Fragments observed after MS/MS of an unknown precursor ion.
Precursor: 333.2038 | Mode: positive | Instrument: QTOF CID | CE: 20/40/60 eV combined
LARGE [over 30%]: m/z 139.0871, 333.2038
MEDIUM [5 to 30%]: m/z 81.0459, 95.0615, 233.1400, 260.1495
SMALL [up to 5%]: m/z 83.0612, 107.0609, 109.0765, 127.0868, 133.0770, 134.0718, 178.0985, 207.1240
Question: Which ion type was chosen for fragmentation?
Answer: [M+H]+
Question: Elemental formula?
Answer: C16H24N6O2
Question: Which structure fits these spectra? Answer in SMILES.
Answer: COCCn1cc(CNC2CC(=O)N(C)C2c2ccnn2C)cn1
